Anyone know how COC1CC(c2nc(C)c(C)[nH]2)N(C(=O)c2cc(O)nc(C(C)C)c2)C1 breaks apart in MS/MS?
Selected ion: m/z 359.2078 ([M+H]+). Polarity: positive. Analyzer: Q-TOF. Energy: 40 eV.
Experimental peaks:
major: 147.0925. moderate: 123.0924, 164.0714. minor: 136.0765, 205.0978, 231.1134.
Ion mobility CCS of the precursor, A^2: 196.2
